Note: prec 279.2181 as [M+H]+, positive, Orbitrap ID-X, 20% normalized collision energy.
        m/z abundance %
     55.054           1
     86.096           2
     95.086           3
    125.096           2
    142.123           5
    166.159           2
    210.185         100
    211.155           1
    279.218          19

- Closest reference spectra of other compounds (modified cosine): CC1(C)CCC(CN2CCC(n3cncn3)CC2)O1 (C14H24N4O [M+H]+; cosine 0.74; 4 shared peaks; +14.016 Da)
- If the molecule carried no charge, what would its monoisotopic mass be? 278.2107
- Candidate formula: C15H26N4O
- Key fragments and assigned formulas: 210.185 C13H24NO+, 142.123 C8H16NO+
- What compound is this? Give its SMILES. C1CCC12CC(NC(C)C(C)(C)n1cncn1)CCO2
